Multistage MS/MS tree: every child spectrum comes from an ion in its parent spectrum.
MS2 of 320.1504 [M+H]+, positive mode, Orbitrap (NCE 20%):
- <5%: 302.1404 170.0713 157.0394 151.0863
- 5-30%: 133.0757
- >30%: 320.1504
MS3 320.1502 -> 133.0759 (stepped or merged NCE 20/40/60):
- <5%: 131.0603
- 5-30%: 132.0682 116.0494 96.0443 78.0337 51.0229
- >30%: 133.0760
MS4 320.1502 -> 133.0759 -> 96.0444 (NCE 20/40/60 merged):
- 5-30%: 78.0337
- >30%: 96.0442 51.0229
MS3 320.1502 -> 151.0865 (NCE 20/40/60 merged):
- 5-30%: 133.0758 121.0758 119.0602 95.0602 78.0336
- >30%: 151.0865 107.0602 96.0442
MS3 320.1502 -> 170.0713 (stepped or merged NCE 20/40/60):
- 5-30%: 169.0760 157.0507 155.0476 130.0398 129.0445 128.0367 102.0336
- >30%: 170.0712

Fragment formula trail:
C18H18N5O+ -(C10H9N3O)-> C8H9N2+
C18H18N5O+ -(C8H10N2O)-> C10H8N3+
{"formula": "C18H17N5O", "smiles": "c1cc(C(=O)N(C)C2CN(c3ccccn3)C2)cc2nccnc12"}
